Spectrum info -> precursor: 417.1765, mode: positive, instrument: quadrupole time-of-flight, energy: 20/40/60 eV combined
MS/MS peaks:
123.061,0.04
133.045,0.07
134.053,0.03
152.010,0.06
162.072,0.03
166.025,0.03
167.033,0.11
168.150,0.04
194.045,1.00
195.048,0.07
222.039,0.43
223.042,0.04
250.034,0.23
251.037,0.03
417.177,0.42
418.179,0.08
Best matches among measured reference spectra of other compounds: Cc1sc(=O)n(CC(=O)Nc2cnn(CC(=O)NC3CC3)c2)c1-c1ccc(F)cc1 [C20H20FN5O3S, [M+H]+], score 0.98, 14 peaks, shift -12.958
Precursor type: [M+H]+
How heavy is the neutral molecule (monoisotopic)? 416.1682
Possible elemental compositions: C21H25FN4O2S (+2.4 ppm), C13H29N4O9P (+4.8 ppm), C19H35Cl2FO2S (-6.4 ppm), C16H28N6O3S2 (+6.7 ppm), C11H20F4N10O3 (+8.7 ppm); 148 CHNOPSFCl formulas within 10 ppm
Formula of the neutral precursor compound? C21H25FN4O2S
Fragment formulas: 250.034 C12H9FNO2S+, 222.039 C11H9FNOS+, 194.045 C10H9FNS+
SMILES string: CCc1c(NC(=O)Cn2c(-c3ccc(F)cc3)c(C)sc2=O)cnn1CC(C)C
